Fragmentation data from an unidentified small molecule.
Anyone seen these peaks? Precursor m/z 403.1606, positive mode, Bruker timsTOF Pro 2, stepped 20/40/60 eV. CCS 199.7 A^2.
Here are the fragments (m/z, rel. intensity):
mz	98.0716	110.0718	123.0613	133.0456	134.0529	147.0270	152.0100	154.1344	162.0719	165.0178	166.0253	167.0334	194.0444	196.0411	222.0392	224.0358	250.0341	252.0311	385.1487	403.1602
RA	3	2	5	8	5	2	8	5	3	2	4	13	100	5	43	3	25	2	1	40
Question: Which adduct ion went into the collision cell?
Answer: [M+H]+
Question: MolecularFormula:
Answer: C20H23FN4O2S
Question: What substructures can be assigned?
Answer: amide; benzene ring; pyrazole; thiazole; aryl fluoride
Question: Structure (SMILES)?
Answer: CCC(C)n1nc(NC(=O)Cn2c(-c3ccc(F)cc3)c(C)sc2=O)cc1C
